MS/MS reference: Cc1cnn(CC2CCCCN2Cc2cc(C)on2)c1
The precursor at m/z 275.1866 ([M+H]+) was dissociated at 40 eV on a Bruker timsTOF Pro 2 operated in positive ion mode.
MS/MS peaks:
(110.0974,100) "C7H12N+" / (139.0876,28) "C7H11N2O+" / (96.0820,27) "C6H10N+" / (193.1346,15) "C11H17N2O+" / (82.0666,15) "C5H8N+" / (81.0709,8) "C6H9+" / (96.0454,6) "C5H6NO+" / (122.0974,5) "C8H12N+" / (79.0561,4) "C6H7+" / (108.0819,4) "C7H10N+" / (94.0663,4) "C6H8N+" / (179.1187,4) "C10H15N2O+" / (110.0608,3) "C6H8NO+" / (149.1081,3) "C9H13N2+" / (98.0608,3) "C5H8NO+" / (163.0874,3) "C9H11N2O+" / (98.0976,3) "C6H12N+" / (84.0819,3) "C5H10N+" / (125.0720,2) "C6H9N2O+" / (135.0917,2) "C8H11N2+"
CCS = 165.2
